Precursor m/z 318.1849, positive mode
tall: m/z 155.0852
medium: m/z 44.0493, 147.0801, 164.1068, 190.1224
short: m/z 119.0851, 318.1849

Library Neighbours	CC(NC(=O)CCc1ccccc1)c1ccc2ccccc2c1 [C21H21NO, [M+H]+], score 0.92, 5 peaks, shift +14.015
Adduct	[M+H]+
Formula	C22H23NO
Precursor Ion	C22H24NO+
Rdbe	12
Smiles	Cc1cccc(CCC(=O)NC(C)c2cccc3ccccc23)c1
Instrument	Orbitrap ID-X
Collision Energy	NCE 15
